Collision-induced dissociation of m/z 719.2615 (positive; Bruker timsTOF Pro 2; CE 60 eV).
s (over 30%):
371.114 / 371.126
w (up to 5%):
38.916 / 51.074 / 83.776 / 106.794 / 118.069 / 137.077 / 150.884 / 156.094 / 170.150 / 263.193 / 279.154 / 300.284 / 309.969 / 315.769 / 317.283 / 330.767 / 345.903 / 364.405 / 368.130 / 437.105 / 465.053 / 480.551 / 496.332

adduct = [2M+Na]+
formula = C17H21ClN4O2
name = 4-(2-chlorophenyl)-N-[1-(propan-2-yl)-1H-1,2,4-triazol-5-yl]oxane-4-carboxamide
smiles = CC(C)n1ncnc1NC(=O)C1(c2ccccc2Cl)CCOCC1
